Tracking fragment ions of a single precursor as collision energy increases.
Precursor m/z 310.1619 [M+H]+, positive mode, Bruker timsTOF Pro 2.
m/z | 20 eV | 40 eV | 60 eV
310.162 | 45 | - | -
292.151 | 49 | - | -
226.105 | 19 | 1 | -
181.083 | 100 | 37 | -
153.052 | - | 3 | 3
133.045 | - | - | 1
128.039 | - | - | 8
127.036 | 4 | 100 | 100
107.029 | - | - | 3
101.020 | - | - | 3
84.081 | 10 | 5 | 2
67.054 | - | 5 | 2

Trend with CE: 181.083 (C11H11F2+) dominant early, 127.036 (C7H5F2+) dominant late.
1. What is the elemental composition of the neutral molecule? C17H21F2NO2
2. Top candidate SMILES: O=C(NC1CCCC1O)C1(c2cc(F)cc(F)c2)CCCC1
3. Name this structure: 1-(3,5-difluorophenyl)-N-[(1R,2R)-2-hydroxycyclopentyl]cyclopentane-1-carboxamide
